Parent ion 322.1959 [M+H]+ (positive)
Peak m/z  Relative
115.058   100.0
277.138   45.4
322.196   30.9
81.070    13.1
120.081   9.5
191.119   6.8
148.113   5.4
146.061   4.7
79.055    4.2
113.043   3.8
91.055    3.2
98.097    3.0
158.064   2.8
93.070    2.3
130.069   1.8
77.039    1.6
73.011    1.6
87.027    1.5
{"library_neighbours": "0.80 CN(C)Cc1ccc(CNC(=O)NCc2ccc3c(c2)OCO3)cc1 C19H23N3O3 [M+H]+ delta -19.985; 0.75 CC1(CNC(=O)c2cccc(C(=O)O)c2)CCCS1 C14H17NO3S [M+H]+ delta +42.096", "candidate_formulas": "C16H32ClNOS (-2.1 ppm), C17H27N3OS (+3.5 ppm), C16H29ClFNO2 (+4.8 ppm), C15H29FNO3P (+5.3 ppm), C16H26F3NO2 (-9.2 ppm); 19 CHNOPSFCl formulas within 10 ppm", "formula": "C17H27N3OS", "fragments": "277.138 C15H21N2OS+, 191.119 C11H15N2O+, 120.081 C8H10N+, 115.058 C6H11S+, 81.070 C6H9+", "diagnostic_ions": "91.055 = benzyl/tropylium", "smiles": "CN(C)Cc1ccc(CNC(=O)NCC2(C)CCCS2)cc1", "instrument": "Bruker timsTOF Pro 2", "collision_energy": "stepped 20/40/60 eV", "ccs": "176.6"}
